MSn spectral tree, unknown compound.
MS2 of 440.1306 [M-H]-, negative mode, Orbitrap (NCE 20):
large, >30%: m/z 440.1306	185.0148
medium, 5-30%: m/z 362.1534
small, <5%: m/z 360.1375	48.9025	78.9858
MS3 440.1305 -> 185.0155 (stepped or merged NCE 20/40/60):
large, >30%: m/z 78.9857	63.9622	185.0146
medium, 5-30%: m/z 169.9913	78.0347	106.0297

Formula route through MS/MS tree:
C19H26N3O5S2- -(C12H19N2O2S)-> C7H7NO3S-
Formula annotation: C19H27N3O5S2. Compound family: Benzenoids > Benzene and substituted derivatives > Sulfanilides. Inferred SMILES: CN(CCOc1ccc(NS(C)(=O)=O)cc1)CCc1ccc(NS(C)(=O)=O)cc1. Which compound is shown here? Dofetilide.
